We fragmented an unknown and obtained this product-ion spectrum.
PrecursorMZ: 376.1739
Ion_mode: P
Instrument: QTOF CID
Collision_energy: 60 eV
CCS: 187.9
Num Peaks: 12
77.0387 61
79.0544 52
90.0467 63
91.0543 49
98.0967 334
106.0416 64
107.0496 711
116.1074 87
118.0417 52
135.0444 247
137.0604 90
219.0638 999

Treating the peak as [M+H]+ leaves a neutral of 376.1739 - 1.0073 = 375.1666 Da.
Mass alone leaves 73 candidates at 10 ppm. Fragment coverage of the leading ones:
C18H24F3NO4 +2.3 ppm, 100%
C16H21N7O4 +3.0 ppm, 100%
C20H25NO6 -4.2 ppm, 100%
No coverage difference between C18H24F3NO4 and C16H21N7O4 was observed; formula = C18H24F3NO4 (+2.3 ppm, RDBE 6).
How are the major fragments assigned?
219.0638 C10H10F3O2+, loss of C8H15NO2
135.0444 C8H7O2+, loss of C10H18F3NO2
116.1074 C6H14NO+, loss of C12H11F3O3
107.0496 C7H7O+, loss of C11H18F3NO3; hydroxybenzyl
106.0416 C7H6O+, loss of C11H19F3NO3
98.0967 C6H12N+, loss of C12H13F3O4
90.0467 C7H6+, loss of C11H19F3NO4
Match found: C18H24F3NO4 / O1C(C)CN(C(=O)CCc2ccc(OCC(F)(F)F)c(OC)c2)CC1C
